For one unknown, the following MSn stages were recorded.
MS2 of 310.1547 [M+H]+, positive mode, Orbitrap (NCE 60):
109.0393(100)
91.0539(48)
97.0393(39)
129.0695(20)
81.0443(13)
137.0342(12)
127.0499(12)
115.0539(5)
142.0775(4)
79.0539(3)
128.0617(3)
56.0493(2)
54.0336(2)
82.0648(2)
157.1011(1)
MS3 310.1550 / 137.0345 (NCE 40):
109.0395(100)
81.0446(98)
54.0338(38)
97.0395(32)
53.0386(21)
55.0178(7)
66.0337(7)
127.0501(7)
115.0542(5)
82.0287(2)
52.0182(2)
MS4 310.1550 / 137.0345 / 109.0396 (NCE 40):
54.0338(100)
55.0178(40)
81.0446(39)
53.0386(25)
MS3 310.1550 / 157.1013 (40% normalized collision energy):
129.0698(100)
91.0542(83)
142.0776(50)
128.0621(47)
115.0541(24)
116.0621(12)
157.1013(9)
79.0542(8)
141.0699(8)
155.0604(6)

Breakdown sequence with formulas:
C18H20N3O2+, minus C12H15N gives C6H5N2O2+, minus CO gives C5H5N2O+
C18H20N3O2+, minus C6H7N3O2 gives C12H13+
formula	C18H19N3O2
smiles	O=C(Cn1ncccc1=O)N1CC2(CC(c3ccccc3)C2)C1
